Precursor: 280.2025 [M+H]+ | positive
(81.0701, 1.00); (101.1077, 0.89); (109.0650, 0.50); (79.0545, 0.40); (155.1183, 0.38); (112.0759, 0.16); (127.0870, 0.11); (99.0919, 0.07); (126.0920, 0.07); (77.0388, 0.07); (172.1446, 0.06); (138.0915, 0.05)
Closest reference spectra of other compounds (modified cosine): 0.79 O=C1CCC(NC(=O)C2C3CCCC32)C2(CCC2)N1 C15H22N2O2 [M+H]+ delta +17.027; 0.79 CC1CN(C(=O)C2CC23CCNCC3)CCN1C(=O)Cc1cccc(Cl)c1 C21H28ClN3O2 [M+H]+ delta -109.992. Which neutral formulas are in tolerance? C15H25N3O2 (+2.0 ppm), C13H30NO3P (-4.0 ppm), C10H26ClN7 (+5.0 ppm), C8H22FN9O (+7.5 ppm); 7 CHNOPSFCl formulas within 10 ppm. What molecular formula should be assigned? C15H25N3O2. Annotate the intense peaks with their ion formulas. 155.1183 C8H15N2O+; 109.0650 C7H9O+; 101.1077 C5H13N2+; 81.0701 C6H9+; 79.0545 C6H7+. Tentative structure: C(=O)(CCNC(=O)C1CC1C1CC1)N1CCN(C)CC1. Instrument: Bruker timsTOF Pro 2. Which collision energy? 40 eV. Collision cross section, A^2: 165.2.
